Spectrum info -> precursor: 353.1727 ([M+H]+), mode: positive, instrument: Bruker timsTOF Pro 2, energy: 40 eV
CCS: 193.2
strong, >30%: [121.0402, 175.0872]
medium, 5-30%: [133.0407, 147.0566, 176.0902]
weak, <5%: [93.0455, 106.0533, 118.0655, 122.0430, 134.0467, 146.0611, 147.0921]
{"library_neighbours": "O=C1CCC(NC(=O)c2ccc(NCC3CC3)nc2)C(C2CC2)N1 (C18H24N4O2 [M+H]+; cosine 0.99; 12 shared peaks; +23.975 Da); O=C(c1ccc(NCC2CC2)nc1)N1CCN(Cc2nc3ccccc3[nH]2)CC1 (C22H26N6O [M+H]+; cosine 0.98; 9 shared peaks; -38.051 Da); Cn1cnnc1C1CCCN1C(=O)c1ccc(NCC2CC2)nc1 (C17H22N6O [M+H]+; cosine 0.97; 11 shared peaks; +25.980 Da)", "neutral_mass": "352.1648", "formula": "C18H20N6O2", "smiles": "O=C(NCCc1nnc(-c2ccco2)[nH]1)c1ccc(NCC2CC2)nc1"}
